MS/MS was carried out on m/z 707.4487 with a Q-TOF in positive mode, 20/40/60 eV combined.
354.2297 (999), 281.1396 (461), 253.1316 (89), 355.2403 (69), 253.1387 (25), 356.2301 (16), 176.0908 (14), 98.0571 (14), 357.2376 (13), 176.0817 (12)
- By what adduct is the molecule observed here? [2M+H]+
- What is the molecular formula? C20H27N5O
- Translate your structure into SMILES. c1cc(CN(CC)CC)cc(NC(=O)c2ccc(N3CCCC3)nn2)c1
